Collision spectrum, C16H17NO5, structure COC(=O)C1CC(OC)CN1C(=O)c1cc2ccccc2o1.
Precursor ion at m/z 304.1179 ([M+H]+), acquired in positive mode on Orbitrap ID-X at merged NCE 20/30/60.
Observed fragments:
tall (>30%): 145.0280 / 244.0968
medium (5-30%): 89.0382
short (<5%): 304.1180 / 272.0919 / 158.0808
